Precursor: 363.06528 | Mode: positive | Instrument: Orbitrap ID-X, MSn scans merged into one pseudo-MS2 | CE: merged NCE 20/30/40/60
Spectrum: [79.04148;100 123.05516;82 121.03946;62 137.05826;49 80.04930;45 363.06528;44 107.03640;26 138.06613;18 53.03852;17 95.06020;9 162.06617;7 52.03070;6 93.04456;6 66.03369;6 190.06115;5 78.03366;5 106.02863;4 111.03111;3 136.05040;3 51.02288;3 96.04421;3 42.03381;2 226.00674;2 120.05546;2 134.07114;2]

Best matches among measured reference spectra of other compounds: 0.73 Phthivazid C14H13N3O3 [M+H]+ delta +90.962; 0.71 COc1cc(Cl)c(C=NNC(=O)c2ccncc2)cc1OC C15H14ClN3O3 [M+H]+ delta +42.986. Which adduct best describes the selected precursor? [M+H]+. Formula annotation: C16H12ClFN4O3. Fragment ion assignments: 123.05516 C6H7N2O+; 121.03946 C6H5N2O+; 80.04930 C5H6N+. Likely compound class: Phenylpyrrolidines. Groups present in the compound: amide, imide, benzene ring, pyridine, aryl fluoride, aryl chloride. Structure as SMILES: O=C(NNC1CC(=O)N(c2ccc(F)c(Cl)c2)C1=O)c1ccncc1.
